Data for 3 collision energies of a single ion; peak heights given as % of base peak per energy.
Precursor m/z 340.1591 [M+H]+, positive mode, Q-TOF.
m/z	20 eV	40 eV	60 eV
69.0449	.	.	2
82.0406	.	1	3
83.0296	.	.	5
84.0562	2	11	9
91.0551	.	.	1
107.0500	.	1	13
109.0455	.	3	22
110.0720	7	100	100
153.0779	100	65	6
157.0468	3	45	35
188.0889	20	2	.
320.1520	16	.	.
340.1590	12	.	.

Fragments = 320.1520 C15H19FN5O2+; 188.0889 C9H12F2NO+; 157.0468 C8H7F2O+; 84.0562 C3H6N3+
Formula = C15H19F2N5O2
Smiles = CC(NC(=O)N(C)Cc1cccc(OC(F)F)c1)c1nncn1C
